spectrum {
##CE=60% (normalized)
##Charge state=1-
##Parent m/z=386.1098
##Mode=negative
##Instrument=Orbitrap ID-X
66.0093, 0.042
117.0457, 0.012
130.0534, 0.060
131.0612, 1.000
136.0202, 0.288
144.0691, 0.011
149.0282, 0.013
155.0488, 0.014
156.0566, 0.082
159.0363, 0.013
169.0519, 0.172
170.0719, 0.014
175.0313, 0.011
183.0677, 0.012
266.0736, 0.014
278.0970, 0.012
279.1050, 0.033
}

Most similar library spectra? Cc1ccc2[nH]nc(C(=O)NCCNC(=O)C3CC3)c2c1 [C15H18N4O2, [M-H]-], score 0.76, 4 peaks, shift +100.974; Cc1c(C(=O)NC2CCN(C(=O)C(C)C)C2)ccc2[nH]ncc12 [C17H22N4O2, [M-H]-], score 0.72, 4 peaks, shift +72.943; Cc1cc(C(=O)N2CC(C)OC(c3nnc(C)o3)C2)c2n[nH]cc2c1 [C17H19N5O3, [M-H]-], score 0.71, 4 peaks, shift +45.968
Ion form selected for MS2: [M-H]-
Which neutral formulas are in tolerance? C18H18FN5O2S (+1.4 ppm), C17H17N5O6 (-2.1 ppm), C11H22ClN5O8 (+3.6 ppm), C21H23ClNO2P (+4.1 ppm), C18H21N5OS2 (-4.3 ppm); 64 CHNOPSFCl formulas within 5 ppm
Assigned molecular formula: C18H18FN5O2S
Fragmentation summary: 279.1050 C16H12FN4-, 169.0519 C9H5N4-, 156.0566 C9H6N3-
Candidate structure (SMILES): COc1cc(F)ccc1-c1ncnc(Nc2cccc(CS(C)(=N)=O)c2)n1
Which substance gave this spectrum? Atuveciclib
